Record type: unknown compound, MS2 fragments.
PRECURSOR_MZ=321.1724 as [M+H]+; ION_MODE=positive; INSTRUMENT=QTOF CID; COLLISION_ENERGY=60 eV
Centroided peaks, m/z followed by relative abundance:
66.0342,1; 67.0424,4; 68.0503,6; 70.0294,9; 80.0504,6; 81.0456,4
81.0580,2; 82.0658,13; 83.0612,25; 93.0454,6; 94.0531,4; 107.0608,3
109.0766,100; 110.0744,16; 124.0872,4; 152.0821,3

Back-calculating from [M+H]+, 321.1724 - 1.0073 yields a neutral mass of 320.1651 Da.
Mass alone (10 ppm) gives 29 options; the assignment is C16H21FN4O2, error +0.8 ppm, RDBE 8.
Fragment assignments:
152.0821 C7H10N3O+, loss of C9H12FNO
124.0872 C6H10N3+, loss of C10H12FNO2
109.0766 C6H9N2+, loss of C10H13FN2O2
107.0608 C6H7N2+, loss of C10H15FN2O2
83.0612 C4H7N2+, loss of C12H15FN2O2
70.0294 C3H4NO+, loss of C13H18FN3O
68.0503 C4H6N+, loss of C12H16FN3O2
67.0424 C4H5N+, loss of C12H17FN3O2
Fragmentation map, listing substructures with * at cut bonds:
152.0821 *C(=O)NC(C)c1cnn(C)c1
124.0872 *NC(C)c1cnn(C)c1
109.0766 *C(C)c1cnn(C)c1
107.0608 *C(C)c1cnn(C)c1
The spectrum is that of 1-[2-(3-fluorophenoxy)propyl]-3-[1-(1-methyl-1H-pyrazol-4-yl)ethyl]urea, C16H21FN4O2, SMILES CC(CNC(=O)NC(C)c1cnn(C)c1)Oc1cccc(F)c1.
